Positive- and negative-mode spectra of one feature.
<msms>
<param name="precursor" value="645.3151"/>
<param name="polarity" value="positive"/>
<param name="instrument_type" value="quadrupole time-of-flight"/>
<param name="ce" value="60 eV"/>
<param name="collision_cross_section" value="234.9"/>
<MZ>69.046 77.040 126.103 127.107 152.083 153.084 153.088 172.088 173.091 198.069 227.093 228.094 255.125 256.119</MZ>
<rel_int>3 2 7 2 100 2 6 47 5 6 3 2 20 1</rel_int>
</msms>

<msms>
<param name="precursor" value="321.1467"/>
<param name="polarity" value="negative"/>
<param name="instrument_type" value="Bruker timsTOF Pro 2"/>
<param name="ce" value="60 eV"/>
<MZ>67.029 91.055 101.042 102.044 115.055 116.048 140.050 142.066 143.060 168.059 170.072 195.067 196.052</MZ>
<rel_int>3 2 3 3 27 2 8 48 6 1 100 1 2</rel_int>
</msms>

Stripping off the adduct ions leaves 322.1539 from 645.3151 as [2M+H]+; 322.1540 from 321.1467 as [M-H]-.
Question: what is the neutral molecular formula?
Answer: C17H18N6O
Question: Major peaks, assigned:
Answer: from the [2M+H]+ precursor, 255.125 C14H15N4O+; 172.088 C10H10N3+; 152.083 C7H10N3O+; 126.103 C6H12N3+; 69.046 C3H5N2+
Question: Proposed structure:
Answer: O=C(NCCCn1ccnc1)Nc1ccc(-c2ccccc2)nn1
